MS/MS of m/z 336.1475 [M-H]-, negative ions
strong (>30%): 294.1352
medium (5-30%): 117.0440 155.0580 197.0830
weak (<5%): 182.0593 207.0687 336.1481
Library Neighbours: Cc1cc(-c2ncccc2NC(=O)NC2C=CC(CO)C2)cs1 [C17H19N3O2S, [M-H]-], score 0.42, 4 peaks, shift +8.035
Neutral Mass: 337.1539
Candidate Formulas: C10H21ClFN9O (+1.8 ppm), C18H19N5O2 (+2.7 ppm), C10H23F4N5OS (-3.5 ppm), C13H25FN3O4P (-5.6 ppm), C23H19N3 (-9.3 ppm); 37 CHNOPSFCl formulas within 10 ppm
Formula: C18H19N5O2
Precursor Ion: C18H18N5O2-
Fragments: 294.1352 C16H16N5O-, 207.0687 C12H7N4-, 197.0830 C11H9N4-
Smiles: CC(=O)N1CCCC1C(=O)Nc1cc(C)n(-c2cccc(C#N)c2)n1
Instrument: Bruker timsTOF Pro 2
Collision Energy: stepped 20/40/60 eV
Ccs: 204.4
